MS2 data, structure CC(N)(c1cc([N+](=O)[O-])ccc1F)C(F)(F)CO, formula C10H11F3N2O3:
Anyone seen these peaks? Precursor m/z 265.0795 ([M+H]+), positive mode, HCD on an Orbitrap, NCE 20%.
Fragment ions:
[134.0525,10];
[154.0297,5];
[154.0587,9];
[180.0453,6];
[200.0517,73];
[218.0424,34];
[228.0466,6];
[248.0528,40];
[265.0795,100]
